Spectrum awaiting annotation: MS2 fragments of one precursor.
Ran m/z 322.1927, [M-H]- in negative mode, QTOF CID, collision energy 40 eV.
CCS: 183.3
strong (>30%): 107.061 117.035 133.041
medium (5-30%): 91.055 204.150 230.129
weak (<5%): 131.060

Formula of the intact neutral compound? C20H25N3O. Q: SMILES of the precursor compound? CN1CCC(Nc2ccccc2NC(=O)Cc2ccccc2)CC1.
